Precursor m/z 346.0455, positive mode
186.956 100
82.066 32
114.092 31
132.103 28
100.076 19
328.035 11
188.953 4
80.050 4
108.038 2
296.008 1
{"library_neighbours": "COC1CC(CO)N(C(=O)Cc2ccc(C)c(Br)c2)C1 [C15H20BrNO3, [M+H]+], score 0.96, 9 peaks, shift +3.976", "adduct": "[M+H]+", "formula": "C14H17BrFNO3", "fragments": "186.956 C7H5BrF+, 132.103 C6H14NO2+, 114.092 C6H12NO+, 100.076 C5H10NO+, 82.066 C5H8N+", "smiles": "COC1CC(CO)N(C(=O)Cc2ccc(Br)c(F)c2)C1", "instrument": "Bruker timsTOF Pro 2", "collision_energy": "40 eV", "ccs": "169.3"}
